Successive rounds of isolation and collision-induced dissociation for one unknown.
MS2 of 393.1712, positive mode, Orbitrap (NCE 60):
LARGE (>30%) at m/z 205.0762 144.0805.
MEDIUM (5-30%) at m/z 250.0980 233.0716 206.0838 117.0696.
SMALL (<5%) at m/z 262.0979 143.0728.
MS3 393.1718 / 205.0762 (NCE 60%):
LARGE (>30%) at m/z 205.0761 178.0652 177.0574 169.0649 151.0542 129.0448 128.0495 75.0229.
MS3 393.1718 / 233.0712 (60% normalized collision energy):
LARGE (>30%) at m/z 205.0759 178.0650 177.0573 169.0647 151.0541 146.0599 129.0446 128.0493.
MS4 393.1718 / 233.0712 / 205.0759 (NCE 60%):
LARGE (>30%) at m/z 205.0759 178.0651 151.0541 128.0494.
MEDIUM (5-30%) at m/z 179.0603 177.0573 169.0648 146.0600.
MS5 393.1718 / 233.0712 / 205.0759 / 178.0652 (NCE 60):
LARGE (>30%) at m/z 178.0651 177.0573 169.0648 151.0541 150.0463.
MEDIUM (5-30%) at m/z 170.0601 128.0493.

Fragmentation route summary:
C25H21N4O+, minus C11H12N2O gives C14H9N2+
C25H21N4O+, minus C10H12N2 gives C15H9N2O+, minus CO gives C14H9N2+, minus CHN gives C13H8N+
Adduct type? [M+H]+
What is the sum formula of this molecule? C25H20N4O
Suggested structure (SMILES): O=C(NCCc1c[nH]c2ccccc12)c1cc(-c2cccnc2)nc2ccccc12
